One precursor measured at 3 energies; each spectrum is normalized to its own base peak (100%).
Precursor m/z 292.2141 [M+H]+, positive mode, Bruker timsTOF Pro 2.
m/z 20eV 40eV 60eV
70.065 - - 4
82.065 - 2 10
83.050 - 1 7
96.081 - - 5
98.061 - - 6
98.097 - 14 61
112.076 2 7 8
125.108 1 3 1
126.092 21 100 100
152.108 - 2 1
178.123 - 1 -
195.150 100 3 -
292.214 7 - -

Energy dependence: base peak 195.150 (C11H19N2O+) at low CE -> 126.092 (C7H12NO+) at high CE.
{"fragments": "195.150 C11H19N2O+; 126.092 C7H12NO+; 98.097 C6H12N+; 82.065 C5H8N+", "formula": "C15H25N5O", "smiles": "CCc1nncn1CCNC(=O)C1CCCNC1C1CC1", "name": "(2R,3R)-2-cyclopropyl-N-[2-(3-ethyl-4H-1,2,4-triazol-4-yl)ethyl]piperidine-3-carboxamide"}
